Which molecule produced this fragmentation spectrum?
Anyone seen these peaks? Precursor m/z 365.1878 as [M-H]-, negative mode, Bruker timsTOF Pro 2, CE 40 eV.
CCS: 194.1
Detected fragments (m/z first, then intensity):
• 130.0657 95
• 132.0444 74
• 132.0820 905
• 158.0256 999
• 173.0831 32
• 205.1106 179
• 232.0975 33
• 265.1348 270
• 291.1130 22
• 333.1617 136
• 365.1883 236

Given [M-H]-, one obtains M = 365.1878 + 1.0073 = 366.1951 Da.
We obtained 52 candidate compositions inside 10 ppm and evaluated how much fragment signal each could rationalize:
C13H28FN6O3P +1.7 ppm, 95%
C22H26N2O3 +2.0 ppm, 100%
C12H24F2N8O3 +3.1 ppm, 95%
C16H27N6O2P +4.8 ppm, 100%
C15H23FN8O2 +6.2 ppm, 100%
Candidate C22H26N2O3 preferred (+2.0 ppm, RDBE 11); candidates such as C16H27N6O2P achieve the same coverage only with more heteroatom kinds.
Main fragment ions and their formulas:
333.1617 C21H21N2O2-, loss of methanol (CH4O)
265.1348 C17H17N2O-, loss of C5H8O2
205.1106 C12H15NO2-, loss of C10H10NO
158.0256 C9H4NO2-, loss of C13H21NO
132.0820 C9H10N-, loss of C13H15NO3
132.0444 C8H6NO-, loss of C14H19NO2
130.0657 C9H8N-, loss of C13H17NO3
Pieces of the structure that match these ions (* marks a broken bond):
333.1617 *C(C)CC(=O)Nc1ccc(CC(=O)N2CCCc3ccccc32)cc1
265.1348 *Nc1ccc(CC(=O)N2CCCc3ccccc32)cc1
205.1106 *Cc1ccc(NC(=O)CC(C)OC)cc1
158.0256 *C(=O)Cc1ccc(NC(*)=O)cc1
On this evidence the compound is 3-methoxy-N-{4-[2-oxo-2-(1,2,3,4-tetrahydroquinolin-1-yl)ethyl]phenyl}butanamide (C22H26N2O3), SMILES COC(C)CC(=O)Nc1ccc(CC(=O)N2CCCc3ccccc32)cc1.
A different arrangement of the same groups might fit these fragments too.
